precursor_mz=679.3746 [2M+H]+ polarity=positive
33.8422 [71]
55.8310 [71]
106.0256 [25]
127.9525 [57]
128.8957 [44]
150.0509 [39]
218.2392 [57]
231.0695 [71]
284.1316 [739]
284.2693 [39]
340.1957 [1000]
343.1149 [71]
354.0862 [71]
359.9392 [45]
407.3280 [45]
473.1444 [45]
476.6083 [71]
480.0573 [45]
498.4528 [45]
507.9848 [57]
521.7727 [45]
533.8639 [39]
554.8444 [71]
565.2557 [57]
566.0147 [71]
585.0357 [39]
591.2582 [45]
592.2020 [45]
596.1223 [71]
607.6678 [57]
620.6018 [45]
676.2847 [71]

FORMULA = C21H25NO3
RDBE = 10
GROUPS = amide; phenol; benzene ring
SMILES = C1CC(c2cccc(C(=O)Nc3cc(C(C)(C)C)ccc3O)c2)CO1
NAME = N-(5-tert-butyl-2-hydroxyphenyl)-3-(oxolan-3-yl)benzamide
INSTRUMENT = Bruker timsTOF Pro 2
COLLISION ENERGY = 40 eV
CCS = 246.8
